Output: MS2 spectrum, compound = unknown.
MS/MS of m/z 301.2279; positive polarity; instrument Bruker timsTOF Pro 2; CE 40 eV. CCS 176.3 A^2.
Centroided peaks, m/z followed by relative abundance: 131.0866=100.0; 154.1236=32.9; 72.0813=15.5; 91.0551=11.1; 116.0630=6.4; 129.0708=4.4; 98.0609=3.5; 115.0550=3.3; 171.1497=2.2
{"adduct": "[M+H]+", "formula": "C19H28N2O", "name": "2,2-dimethyl-3-[(7-methyl-2,3-dihydro-1H-inden-1-yl)amino]-1-(pyrrolidin-1-yl)propan-1-one", "smiles": "Cc1cccc2c1C(NCC(C)(C)C(=O)N1CCCC1)CC2"}
